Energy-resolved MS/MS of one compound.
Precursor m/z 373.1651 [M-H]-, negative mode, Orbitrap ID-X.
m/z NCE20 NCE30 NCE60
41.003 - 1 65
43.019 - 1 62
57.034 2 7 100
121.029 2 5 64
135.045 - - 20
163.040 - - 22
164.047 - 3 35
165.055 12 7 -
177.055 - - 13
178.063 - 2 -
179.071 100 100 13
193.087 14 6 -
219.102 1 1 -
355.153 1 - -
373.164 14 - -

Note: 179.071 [C10H11O3-] is the top peak at low CE, replaced by 57.034 [C3H5O-] once the energy is high.
1. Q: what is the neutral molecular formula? C21H26O6
2. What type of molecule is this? Linear diarylheptanoids
3. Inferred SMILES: COc1cc(CCC(=O)CC(O)CCc2ccc(O)c(OC)c2)ccc1O
4. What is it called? (5S)-5-hydroxy-1,7-bis(4-hydroxy-3-methoxyphenyl)heptan-3-one
